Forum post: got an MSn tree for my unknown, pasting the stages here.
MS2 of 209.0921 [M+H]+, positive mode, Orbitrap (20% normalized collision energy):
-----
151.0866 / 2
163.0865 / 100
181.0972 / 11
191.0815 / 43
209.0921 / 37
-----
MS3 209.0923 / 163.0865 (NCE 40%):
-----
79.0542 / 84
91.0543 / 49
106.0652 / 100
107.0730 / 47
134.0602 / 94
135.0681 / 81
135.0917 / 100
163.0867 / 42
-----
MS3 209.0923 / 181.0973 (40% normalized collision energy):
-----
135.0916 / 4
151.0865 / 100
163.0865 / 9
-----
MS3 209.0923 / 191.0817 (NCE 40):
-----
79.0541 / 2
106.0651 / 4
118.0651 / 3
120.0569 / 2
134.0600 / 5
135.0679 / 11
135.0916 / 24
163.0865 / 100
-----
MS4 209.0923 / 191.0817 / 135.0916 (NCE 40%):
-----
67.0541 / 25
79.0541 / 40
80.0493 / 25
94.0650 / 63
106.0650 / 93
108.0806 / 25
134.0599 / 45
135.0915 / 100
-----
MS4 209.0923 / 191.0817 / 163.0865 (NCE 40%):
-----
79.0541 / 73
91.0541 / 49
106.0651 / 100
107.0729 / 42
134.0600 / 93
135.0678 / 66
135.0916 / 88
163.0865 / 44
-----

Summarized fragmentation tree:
C10H13N2O3+, minus CH2O2 gives C9H11N2O+
C10H13N2O3+, minus CO gives C9H13N2O2+
C10H13N2O3+, minus H2O gives C10H11N2O2+, minus C2O2 gives C8H11N2+
C10H13N2O3+, minus H2O gives C10H11N2O2+, minus CO gives C9H11N2O+
formula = C10H12N2O3
smiles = O=C(O)Cn1ncc2c(c1=O)CCCC2
